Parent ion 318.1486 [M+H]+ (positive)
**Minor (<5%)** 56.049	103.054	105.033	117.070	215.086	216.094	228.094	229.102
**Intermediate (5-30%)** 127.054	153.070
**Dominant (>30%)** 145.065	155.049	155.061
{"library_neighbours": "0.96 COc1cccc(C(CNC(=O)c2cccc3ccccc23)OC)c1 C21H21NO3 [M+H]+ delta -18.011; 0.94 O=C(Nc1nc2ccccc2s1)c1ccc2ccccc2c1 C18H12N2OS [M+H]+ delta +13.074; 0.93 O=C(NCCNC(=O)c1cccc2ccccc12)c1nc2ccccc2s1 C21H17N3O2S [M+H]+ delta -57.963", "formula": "C21H19NO2", "smiles": "c1cccc2ccc(C(=O)N3CCOC(c4ccccc4)C3)cc12", "instrument": "Orbitrap ID-X", "collision_energy": "NCE 60%"}
